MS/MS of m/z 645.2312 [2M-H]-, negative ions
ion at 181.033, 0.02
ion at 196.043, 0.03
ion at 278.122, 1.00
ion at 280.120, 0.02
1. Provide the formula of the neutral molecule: C16H21NO4S
2. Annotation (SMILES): O=C(O)CC1CCCCN1S(=O)(=O)c1ccc2c(c1)CCC2
3. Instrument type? Bruker timsTOF Pro 2
4. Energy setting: 60 eV
5. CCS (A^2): 238.2
